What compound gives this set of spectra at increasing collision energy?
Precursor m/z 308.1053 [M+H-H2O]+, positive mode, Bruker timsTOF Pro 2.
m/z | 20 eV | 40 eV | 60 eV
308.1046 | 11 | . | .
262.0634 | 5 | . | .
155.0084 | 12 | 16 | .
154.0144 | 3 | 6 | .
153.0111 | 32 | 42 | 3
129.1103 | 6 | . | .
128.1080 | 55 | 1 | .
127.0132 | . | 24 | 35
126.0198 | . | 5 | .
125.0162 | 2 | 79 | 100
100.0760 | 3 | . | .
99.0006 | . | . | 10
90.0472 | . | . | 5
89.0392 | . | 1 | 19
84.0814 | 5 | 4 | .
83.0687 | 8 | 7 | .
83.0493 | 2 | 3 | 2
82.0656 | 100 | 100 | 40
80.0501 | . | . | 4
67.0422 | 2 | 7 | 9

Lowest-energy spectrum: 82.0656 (C5H8N+) on top. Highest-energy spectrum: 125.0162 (C7H6Cl+) on top.
Fragments	153.0111 C8H6ClO+, 128.1080 C7H14NO+, 125.0162 C7H6Cl+, 89.0392 C7H5+, 82.0656 C5H8N+
Formula	C16H20ClNO4
Smiles	CCOC1CC(O)(CNC(=O)C2COc3ccc(Cl)cc32)C1
